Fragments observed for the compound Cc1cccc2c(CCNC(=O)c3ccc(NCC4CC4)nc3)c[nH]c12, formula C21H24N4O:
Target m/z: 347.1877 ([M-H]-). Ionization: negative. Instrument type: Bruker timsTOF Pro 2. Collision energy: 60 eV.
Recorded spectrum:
76.0195 10 C5H2N-
91.0323 3 C5H3N2-
92.0370 5 C5H4N2-
93.0486 27
105.0441 19
130.0675 100 C9H8N-
131.0616 6 C8H7N2-
144.0846 3 C10H10N-
147.0932 5 C9H11N2-
173.1093 21 C11H13N2-
Ion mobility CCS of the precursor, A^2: 194.1
